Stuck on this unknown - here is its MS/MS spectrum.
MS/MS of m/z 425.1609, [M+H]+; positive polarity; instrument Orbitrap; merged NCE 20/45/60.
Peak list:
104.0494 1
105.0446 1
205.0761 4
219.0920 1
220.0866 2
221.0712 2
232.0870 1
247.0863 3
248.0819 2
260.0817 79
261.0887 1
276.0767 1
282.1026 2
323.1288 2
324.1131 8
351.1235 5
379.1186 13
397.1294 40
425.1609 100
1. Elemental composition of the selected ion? C25H21N4O3+
2. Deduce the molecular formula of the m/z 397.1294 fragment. C23H17N4O3+
3. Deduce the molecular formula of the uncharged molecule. C25H20N4O3
4. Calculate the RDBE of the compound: 18
5. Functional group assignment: ester, amide, benzene ring, pyridine, pyrimidine
6. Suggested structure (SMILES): c1(C(=O)OCC)cccc(NC(=O)c2cnc(-c3ccccc3)nc2-c2ccncc2)c1
7. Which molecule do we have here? ETHYL 3-[2-PHENYL-4-(PYRIDIN-4-YL)PYRIMIDINE-5-AMIDO]BENZOATE
